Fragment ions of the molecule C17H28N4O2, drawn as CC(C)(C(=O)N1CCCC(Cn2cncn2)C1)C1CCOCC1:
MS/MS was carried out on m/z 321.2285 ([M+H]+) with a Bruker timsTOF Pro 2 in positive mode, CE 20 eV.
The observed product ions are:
Ion at 83.086, int. 2.3 C6H11+
Ion at 109.102, int. 6.2 C8H13+
Ion at 127.112, int. 100.0 C8H15O+
Ion at 155.107, int. 9.4 C9H15O2+
Ion at 167.129, int. 2.1 C8H15N4+
Ion at 321.229, int. 22.2 C17H29N4O2+
